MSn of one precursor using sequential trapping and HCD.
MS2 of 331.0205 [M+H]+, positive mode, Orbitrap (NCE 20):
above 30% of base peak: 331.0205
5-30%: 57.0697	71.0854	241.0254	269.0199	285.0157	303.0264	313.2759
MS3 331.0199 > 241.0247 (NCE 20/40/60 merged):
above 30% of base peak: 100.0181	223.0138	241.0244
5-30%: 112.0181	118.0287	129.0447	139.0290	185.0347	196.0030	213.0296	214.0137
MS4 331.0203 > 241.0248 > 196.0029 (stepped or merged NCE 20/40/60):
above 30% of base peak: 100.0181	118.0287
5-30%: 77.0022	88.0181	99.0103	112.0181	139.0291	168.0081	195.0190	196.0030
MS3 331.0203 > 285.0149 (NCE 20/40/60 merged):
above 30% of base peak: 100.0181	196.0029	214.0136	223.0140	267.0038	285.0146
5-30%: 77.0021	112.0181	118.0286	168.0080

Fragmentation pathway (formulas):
C14H7N2O8+ -(C2H2O4)-> C12H5N2O4+ -(CH3NO)-> C11H2NO3+
C14H7N2O8+ -(CH2O2)-> C13H5N2O6+
formula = C14H6N2O8
np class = Alkaloids; Nicotinic acid alkaloids; Pyridine alkaloids
name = pyrroloquinoline quinone
smiles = O=C(O)c1cc(C(=O)O)c2c(n1)C(=O)C(=O)c1cc(C(=O)O)[nH]c1-2
main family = Theonellidae
